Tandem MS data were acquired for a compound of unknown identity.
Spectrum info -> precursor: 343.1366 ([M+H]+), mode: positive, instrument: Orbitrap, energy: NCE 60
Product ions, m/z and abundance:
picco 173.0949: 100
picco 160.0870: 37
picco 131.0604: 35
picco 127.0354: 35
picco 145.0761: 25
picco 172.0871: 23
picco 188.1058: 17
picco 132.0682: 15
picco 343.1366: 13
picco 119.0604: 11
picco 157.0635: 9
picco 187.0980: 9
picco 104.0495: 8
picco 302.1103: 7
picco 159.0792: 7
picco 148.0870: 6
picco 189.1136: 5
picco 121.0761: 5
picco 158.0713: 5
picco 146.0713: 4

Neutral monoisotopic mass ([M+H]+): 343.1366 - 1.0073 = 342.1293 Da
Elemental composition C18H16F2N4O (+0.3 ppm, RDBE 12), picked from 34 formulas within 5 ppm.
Fragment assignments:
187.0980 C10H11N4+, loss of C8H6F2O
172.0871 C10H10N3+, loss of C8H7F2NO
160.0870 C9H10N3+, loss of C9H7F2NO
159.0792 C9H9N3+, loss of C9H8F2NO
157.0635 C9H7N3+, loss of C9H10F2NO
132.0682 C8H8N2+, loss of C10H9F2N2O
131.0604 C8H7N2+, loss of C10H10F2N2O
127.0354 C7H5F2+, loss of C11H12N4O
119.0604 C7H7N2+, loss of C11H10F2N2O
Final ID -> Cn1cc(-c2cc(CNC(=O)Cc3ccc(F)cc3F)ccn2)cn1 | C18H16F2N4O
